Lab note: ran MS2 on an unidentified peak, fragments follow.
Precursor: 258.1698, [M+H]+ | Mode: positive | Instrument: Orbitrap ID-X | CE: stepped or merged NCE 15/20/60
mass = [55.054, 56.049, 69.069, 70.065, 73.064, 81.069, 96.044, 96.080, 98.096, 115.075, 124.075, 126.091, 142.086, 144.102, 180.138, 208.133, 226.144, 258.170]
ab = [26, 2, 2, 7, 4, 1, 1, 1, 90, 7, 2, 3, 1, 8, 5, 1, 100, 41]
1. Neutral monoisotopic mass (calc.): 257.1627
2. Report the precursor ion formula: C13H24NO4+
3. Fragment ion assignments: 226.144 C12H20NO3+; 144.102 C7H14NO2+; 115.075 C6H11O2+; 98.096 C6H12N+; 55.054 C4H7+
4. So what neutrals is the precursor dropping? CH4O (methanol) to 226.144
5. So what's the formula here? C13H23NO4
6. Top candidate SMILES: C1CN(C(=O)CCC(C)OC)CC(C)(C(=O)O)C1
